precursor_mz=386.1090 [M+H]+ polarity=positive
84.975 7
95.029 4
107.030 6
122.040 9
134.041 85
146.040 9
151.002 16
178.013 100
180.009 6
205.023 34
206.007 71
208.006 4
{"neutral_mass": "385.1009", "formula": "C18H16FN5O2S", "fragments": "206.007 C10H5FNOS+; 205.023 C10H6FN2S+; 178.013 C9H5FNS+", "smiles": "Cn1cc(N2CCN(C(=O)c3csc(-c4ccc(F)cc4)n3)CC2=O)cn1", "instrument": "Bruker timsTOF Pro 2", "collision_energy": "60 eV", "ccs": "188.8"}
